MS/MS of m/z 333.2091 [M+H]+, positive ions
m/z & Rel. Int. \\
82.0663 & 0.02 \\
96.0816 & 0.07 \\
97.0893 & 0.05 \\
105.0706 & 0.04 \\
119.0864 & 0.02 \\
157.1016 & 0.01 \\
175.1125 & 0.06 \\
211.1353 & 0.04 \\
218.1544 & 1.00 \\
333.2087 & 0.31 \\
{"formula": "C18H25FN4O", "precursor_ion": "C18H26FN4O+", "fragments": "218.1544 C14H20NO+; 211.1353 C10H16FN4+; 175.1125 C12H15O+; 97.0893 C6H11N+; 96.0816 C6H10N+", "groups": "tertiary amine; benzene ring; piperidine", "name": "4-(2,6-dimethylphenoxy)-1-{[1-(2-fluoroethyl)-1H-1,2,4-triazol-5-yl]methyl}piperidine", "smiles": "Cc1cccc(C)c1OC1CCN(Cc2ncnn2CCF)CC1", "instrument": "Bruker timsTOF Pro 2", "collision_energy": "stepped 20/40/60 eV", "ccs": "182.6"}
